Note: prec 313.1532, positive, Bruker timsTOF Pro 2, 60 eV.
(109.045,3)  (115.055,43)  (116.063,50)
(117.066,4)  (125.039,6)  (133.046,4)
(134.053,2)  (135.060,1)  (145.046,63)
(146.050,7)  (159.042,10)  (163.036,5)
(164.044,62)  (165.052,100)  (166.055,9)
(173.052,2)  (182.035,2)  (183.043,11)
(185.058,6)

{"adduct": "[M+H]+", "neutral_mass": "312.1449", "candidate_formulas": "C13H29ClN2S2 (-0.5 ppm), C16H19F3N2O (+3.1 ppm), C15H30Cl2S (+4.5 ppm), C18H20N2O3 (-4.7 ppm), C9H16F4N8 (+8.1 ppm); 35 CHNOPSFCl formulas within 10 ppm", "formula": "C16H19F3N2O", "fragments": "185.058 C10H8F3+, 183.043 C10H6F3+, 159.042 C8H6F3+", "smiles": "CC1CN(C(=O)C2(c3cccc(C(F)(F)F)c3)CC2)CCN1"}
